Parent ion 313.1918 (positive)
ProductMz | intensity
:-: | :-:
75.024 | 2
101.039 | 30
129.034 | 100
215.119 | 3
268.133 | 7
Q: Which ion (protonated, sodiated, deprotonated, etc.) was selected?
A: [M+H]+
Q: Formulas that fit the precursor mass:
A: C12H24N8S (+0.2 ppm), C11H26ClFN6O (+1.5 ppm), C19H24N2O2 (+2.4 ppm), C16H28N2O2S (-8.4 ppm), C12H29FN4S2 (+8.8 ppm); 26 CHNOPSFCl formulas within 10 ppm
Q: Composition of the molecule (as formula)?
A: C19H24N2O2
Q: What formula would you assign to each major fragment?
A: 268.133 C17H18NO2+, 129.034 C9H5O+, 101.039 C8H5+
Q: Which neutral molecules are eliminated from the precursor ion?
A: C2H7N (dimethylamine or ethylamine) to 268.133
Q: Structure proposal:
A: C#Cc1ccc(C(=O)N2CC(N(C)C)C3(CCOCC3)C2)cc1
Q: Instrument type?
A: Bruker timsTOF Pro 2
Q: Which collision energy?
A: 40 eV
Q: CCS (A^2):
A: 178.8
